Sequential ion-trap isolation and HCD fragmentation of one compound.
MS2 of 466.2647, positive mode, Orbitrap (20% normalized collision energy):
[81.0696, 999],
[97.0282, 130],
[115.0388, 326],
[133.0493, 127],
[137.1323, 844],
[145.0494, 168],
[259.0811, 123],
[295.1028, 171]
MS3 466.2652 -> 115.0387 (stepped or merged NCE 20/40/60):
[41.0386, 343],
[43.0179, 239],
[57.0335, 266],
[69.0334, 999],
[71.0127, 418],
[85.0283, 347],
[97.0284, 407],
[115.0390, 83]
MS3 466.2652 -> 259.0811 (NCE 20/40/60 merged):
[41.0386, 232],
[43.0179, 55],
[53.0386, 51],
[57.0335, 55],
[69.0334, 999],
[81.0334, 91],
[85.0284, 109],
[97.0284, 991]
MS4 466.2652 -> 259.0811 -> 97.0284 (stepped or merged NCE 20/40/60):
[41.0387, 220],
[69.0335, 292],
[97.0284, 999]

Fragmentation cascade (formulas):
C21H40NO10+ -(C16H33NO7)-> C5H7O3+
C21H40NO10+ -(C10H25NO3)-> C11H15O7+ -(C6H10O5)-> C5H5O2+
- Ionization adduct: [M+NH4]+
- Identify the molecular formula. C21H36O10
- Structure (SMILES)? C=CC(C)(CCC=C(C)C)OC1OC(COC2OCC(O)C(O)C2O)C(O)C(O)C1O
- Which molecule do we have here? (R)-Linalyl beta-vicianoside
